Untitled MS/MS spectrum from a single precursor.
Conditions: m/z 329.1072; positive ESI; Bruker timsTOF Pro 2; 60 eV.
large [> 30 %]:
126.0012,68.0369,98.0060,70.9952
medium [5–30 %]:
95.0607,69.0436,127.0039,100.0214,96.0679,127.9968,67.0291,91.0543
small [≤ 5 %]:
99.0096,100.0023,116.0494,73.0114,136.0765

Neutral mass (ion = [M+H]+): 329.1072 - 1.0073 = 328.0999 Da.
Formula: C16H16N4O2S, +1.6 ppm, RDBE 11 (one of 72 candidates at 10 ppm).
Here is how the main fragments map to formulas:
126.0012 C5H4NOS+, loss of C11H13N3O
100.0214 C4H6NS+, loss of C12H11N3O2
98.0060 C4H4NS+, loss of C12H13N3O2
95.0607 C5H7N2+, loss of C11H10N2O2S
91.0543 C7H7+, loss of C9H10N4O2S
68.0369 C3H4N2+, loss of C13H13N2O2S
67.0291 C3H3N2+, loss of C13H14N2O2S
Rough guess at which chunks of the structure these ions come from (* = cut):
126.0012 *C(=O)c1scnc1C
100.0214 *c1scnc1C
98.0060 *c1scnc1C
95.0607 *CCn1ccnc1
The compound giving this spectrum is N-{3-[2-(1H-imidazol-1-yl)ethoxy]phenyl}-4-methyl-1,3-thiazole-5-carboxamide, C16H16N4O2S, SMILES O=C(Nc1cccc(OCCn2ccnc2)c1)c1scnc1C.
